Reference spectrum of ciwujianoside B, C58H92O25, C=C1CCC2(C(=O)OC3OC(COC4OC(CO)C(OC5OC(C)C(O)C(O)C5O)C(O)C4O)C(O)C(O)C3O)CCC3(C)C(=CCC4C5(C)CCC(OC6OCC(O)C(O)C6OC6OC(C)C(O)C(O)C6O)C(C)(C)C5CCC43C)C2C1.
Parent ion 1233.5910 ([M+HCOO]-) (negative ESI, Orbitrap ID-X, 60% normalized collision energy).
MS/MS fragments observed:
mz,intensity,formula
71.0133,72,C3H3O2-
73.0294,35,C3H5O2-
85.0287,46,
101.0237,100,
131.0346,35,C5H7O4-
